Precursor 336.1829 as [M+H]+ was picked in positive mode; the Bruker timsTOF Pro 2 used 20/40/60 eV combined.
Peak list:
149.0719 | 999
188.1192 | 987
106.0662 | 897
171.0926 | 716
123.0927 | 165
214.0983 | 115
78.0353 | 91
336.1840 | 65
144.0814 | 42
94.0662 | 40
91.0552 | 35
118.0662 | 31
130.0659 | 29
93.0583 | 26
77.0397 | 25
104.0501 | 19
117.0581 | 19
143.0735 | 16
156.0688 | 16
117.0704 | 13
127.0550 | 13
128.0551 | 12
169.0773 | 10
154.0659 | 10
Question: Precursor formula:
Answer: C19H22N5O+
Question: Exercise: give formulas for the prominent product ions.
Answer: 188.1192 C11H14N3+, 149.0719 C8H9N2O+, 106.0662 C7H8N+
Question: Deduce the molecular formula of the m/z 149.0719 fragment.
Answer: C8H9N2O+
Question: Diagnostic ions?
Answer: 77.0397 = phenyl
Question: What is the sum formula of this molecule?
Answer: C19H21N5O
Question: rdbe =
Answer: 12
Question: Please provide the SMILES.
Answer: n1c(CCNC(=O)NCCc2ccccn2)ccn1-c1ccccc1
